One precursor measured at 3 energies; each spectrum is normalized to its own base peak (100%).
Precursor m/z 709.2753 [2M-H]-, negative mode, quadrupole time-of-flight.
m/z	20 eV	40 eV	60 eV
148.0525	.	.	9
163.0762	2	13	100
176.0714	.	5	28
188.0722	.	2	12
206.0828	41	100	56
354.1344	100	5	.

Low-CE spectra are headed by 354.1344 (C20H20NO5-); high-CE spectra are headed by 163.0762 (C10H11O2-).
1. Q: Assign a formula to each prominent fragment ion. 354.1344 C20H20NO5-; 206.0828 C11H12NO3-; 188.0722 C11H10NO2-; 176.0714 C10H10NO2-; 163.0762 C10H11O2-
2. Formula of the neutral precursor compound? C20H21NO5
3. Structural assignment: COc1ccc2c(c1)OCC(C(=O)NCC(C(=O)O)c1ccccc1)C2
